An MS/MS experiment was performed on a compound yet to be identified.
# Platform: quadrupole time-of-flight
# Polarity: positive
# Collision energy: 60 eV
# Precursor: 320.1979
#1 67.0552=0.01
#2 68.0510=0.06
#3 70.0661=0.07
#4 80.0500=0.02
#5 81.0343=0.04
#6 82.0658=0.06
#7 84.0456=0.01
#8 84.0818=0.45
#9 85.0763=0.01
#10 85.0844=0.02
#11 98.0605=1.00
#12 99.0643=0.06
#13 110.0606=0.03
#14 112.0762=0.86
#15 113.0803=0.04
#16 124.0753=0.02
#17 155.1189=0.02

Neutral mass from [M+H]+: 320.1979 - 1.0073 = 319.1906 Da.
Accurate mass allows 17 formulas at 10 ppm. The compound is C17H25N3O3 (+3.2 ppm, 7 rings plus double bonds).
Main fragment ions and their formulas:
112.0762 C6H10NO+, loss of C11H16N2O2
98.0605 C5H8NO+, loss of C12H18N2O2
84.0818 C5H10N+, loss of C12H16N2O3; tetrahydropyridinium (piperidine type)
70.0661 C4H8N+, loss of C13H18N2O3
68.0510 C4H6N+, loss of C13H20N2O3
Assign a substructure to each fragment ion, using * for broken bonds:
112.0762 *C1CCC(=O)N(C)C1
Spectrum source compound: C1(=O)CCC(N(C)CCC(=O)Nc2cccc(OC)c2)CN1C, C17H25N3O3.
The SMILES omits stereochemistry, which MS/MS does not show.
